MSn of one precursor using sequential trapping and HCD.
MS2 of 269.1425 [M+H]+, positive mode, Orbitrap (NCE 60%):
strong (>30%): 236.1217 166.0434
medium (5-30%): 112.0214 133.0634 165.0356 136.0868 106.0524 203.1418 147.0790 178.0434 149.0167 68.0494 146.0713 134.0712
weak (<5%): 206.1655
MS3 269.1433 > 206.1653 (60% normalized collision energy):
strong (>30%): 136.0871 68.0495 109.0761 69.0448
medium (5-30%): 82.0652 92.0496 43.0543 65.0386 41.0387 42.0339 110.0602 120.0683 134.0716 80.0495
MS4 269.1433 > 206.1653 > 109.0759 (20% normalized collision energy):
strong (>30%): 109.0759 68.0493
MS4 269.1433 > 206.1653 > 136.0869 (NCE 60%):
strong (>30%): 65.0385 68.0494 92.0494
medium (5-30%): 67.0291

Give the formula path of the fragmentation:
C12H21N4OS+ -(HNOS)-> C12H20N3+ -(C5H10)-> C7H10N3+
1. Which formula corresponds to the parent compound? C12H20N4OS
2. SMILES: CC(C)CCNc1ncnc2c1S(=N)(=O)CCC2
